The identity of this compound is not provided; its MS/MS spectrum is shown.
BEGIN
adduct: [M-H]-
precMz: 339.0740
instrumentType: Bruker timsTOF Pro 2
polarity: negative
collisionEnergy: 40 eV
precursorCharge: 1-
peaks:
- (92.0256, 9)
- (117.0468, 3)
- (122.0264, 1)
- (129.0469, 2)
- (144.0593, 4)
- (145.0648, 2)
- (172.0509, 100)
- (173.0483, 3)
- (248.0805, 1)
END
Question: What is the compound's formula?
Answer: C16H12N4O5
Question: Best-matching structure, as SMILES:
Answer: Cc1ccc(NC(=O)c2cc(C(=O)O)cc([N+](=O)[O-])c2)c2[nH]ncc12
